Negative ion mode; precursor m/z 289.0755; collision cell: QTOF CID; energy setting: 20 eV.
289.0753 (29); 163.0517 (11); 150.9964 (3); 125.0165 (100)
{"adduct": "[M-H]-", "neutral_mass": "290.0822", "candidate_formulas": "C15H15ClN2O2 (+2.0 ppm), C12H16ClFN2O3 (-2.0 ppm), C11H8F2N8 (-4.2 ppm), C8H20ClFN4S2 (+8.9 ppm); 51 CHNOPSFCl formulas within 10 ppm", "formula": "C15H15ClN2O2", "groups": "amide; benzene ring; pyridine; aryl chloride", "smiles": "Cc1cc(=O)n(C)cc1NC(=O)Cc1cccc(Cl)c1"}
